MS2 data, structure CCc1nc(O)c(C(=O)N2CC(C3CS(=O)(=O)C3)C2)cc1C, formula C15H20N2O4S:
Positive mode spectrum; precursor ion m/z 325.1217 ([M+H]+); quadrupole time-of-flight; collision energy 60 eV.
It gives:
dominant (30-100%): 81.070,93.057,108.081,164.071
intermediate (5-30%): 77.038,79.054,80.049,82.065,91.054,94.065,108.044,109.065,116.049,118.065,136.076,163.087
minor (0-5%): 94.029,114.092,117.057,148.063
